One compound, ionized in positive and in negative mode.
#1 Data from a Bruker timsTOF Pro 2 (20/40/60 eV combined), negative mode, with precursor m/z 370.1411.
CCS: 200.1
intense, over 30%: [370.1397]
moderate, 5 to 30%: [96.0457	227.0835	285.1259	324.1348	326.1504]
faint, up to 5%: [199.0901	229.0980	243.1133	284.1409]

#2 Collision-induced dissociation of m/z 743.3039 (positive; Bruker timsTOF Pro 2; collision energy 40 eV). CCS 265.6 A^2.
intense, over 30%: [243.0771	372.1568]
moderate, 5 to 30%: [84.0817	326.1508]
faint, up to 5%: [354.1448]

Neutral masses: 371.1484 from 370.1411 as [M-H]-; 371.1483 from 743.3039 as [2M+H]+.
Question: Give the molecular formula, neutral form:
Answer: C19H21N3O5
Question: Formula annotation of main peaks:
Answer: from the [M-H]- precursor, 326.1504 C18H20N3O3-; 324.1348 C18H18N3O3-; 285.1259 C16H17N2O3-; 227.0835 C13H11N2O2-; 96.0457 C5H6NO-
Question: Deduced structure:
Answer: Cc1nc(C)c(C(=O)Nc2cccc(C(=O)N3CCCCC3C(=O)O)c2)o1
